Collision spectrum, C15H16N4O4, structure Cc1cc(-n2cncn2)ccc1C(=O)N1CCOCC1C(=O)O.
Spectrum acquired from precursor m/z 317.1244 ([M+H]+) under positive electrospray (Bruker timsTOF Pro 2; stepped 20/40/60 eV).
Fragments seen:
# SHORT (≤ 5 %)
104.0503 [C7H6N+]	289.1305 [C14H17N4O3+]
# MEDIUM (5–30 %)
89.0396 [C7H5+]	131.0608	158.0726 [C9H8N3+]	159.0703 [C10H9NO+]	186.0674 [C10H8N3O+]	204.0782	273.1357 [C14H17N4O2+]
# TALL (> 30 %)
317.1259 [C15H17N4O4+]
CCS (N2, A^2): 183.0
